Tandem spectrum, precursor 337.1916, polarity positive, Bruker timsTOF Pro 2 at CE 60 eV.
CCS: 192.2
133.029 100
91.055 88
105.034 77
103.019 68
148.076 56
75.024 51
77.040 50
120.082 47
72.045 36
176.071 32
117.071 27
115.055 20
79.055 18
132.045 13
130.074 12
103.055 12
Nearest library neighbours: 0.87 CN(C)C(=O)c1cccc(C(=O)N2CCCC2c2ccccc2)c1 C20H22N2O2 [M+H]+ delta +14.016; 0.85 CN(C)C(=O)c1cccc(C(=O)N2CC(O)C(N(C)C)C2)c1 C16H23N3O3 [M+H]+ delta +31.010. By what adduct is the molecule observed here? [M+H]+. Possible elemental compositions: C12H26FN6O2P (+1.3 ppm), C21H24N2O2 (+1.6 ppm), C13H25F5N2O2 (+2.1 ppm), C19H29O3P (-3.3 ppm), C17H30ClFO3 (-7.2 ppm); 31 CHNOPSFCl formulas within 10 ppm. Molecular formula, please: C21H24N2O2. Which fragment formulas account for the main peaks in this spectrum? 148.076 C9H10NO+, 133.029 C8H5O2+, 105.034 C7H5O+, 103.019 C7H3O+, 91.055 C7H7+. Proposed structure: CN(C)C(=O)c1cccc(C(=O)N2CCC(c3ccccc3)CC2)c1. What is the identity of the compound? N,N-dimethyl-3-(4-phenylpiperidine-1-carbonyl)benzamide.
